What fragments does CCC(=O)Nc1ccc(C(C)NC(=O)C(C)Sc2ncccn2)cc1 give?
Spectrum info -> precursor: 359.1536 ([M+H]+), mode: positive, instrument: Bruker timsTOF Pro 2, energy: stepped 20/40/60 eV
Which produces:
80.050 2
103.055 6
120.081 100
121.066 2
139.033 10
167.028 14
176.108 57
Ion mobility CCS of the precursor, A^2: 177.9
